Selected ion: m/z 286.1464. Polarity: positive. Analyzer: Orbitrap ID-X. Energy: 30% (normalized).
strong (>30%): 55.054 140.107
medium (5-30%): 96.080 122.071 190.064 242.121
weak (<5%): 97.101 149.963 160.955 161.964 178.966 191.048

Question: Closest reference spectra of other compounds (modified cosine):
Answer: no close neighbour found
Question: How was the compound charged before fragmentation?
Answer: [M+H-H2O]+
Question: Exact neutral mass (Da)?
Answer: 303.1504
Question: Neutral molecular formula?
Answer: C14H25NO4S
Question: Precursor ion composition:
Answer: C14H24NO3S+
Question: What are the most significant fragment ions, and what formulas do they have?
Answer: 242.121 C12H20NO2S+, 140.107 C8H14NO+, 97.101 C7H13+, 96.080 C6H10N+, 55.054 C4H7+
Question: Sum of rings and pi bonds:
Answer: 3
Question: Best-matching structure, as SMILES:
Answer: O=C(O)CCC1CCCN(S(=O)(=O)CCC2CCC2)C1
